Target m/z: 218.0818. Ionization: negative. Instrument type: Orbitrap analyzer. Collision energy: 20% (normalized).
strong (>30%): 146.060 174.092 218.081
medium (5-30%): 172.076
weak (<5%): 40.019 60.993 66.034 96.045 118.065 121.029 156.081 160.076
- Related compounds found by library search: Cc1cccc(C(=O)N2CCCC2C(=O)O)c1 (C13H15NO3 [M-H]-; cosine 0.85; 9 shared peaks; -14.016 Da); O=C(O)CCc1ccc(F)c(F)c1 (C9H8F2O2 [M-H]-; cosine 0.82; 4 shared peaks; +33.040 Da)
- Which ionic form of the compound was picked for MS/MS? [M-H]-
- Neutral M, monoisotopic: 219.0895
- Suggest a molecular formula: C12H13NO3
- Can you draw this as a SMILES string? O=C(O)C1CCCN1C(=O)c1ccccc1
- Any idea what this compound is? 1-benzoylpyrrolidine-2-carboxylic acid
